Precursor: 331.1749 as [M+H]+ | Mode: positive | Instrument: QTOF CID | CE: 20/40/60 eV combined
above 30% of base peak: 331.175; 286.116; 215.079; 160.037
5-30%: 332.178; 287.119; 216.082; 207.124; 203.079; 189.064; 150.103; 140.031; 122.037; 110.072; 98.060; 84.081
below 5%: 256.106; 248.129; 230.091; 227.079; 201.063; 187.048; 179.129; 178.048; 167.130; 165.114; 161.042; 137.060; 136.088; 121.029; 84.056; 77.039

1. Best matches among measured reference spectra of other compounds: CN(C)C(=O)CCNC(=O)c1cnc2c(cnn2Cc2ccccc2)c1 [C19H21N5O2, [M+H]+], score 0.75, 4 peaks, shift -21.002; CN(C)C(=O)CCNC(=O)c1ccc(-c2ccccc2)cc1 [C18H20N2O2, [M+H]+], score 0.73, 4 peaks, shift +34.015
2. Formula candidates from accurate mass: C15H21F3N4O (+2.7 ppm), C17H27FO3S (+3.4 ppm), C9H24ClFN8O2 (-5.6 ppm), C20H26O2S (+6.9 ppm); 41 CHNOPSFCl formulas within 10 ppm
3. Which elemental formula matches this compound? C15H21F3N4O
4. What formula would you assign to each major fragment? 286.116 C13H15F3N3O+; 215.079 C10H10F3N2+; 160.037 C7H5F3N+; 98.060 C5H8NO+; 84.081 C5H10N+
5. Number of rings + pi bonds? 6
6. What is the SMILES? Cc1cc(C(F)(F)F)cc(N2CCN(CCN(C)C)C(=O)C2)n1
